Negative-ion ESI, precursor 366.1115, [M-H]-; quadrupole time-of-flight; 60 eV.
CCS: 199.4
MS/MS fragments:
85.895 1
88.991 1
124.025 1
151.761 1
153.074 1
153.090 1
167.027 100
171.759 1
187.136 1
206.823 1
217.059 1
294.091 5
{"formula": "C18H22ClNO5", "smiles": "O=C(O)CCN(C(=O)C1COc2ccc(Cl)cc2C1)C1CCOCC1", "name": "3-[1-(6-chloro-3,4-dihydro-2H-1-benzopyran-3-yl)-N-(oxan-4-yl)formamido]propanoic acid"}
